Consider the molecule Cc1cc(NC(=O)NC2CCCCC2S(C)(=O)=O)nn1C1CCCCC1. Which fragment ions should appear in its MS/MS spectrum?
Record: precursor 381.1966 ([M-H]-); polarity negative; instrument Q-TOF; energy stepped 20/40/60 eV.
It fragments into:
    mz 63.962 abund 3 O2S-
    mz 78.986 abund 26 CH3O2S-
    mz 95.049 abund 23 C6H7O-
    mz 178.134 abund 10 C10H16N3-
    mz 202.054 abund 100 C8H12NO3S-
    mz 221.141 abund 55 C11H17N4O-
    mz 381.200 abund 13 C18H29N4O3S-
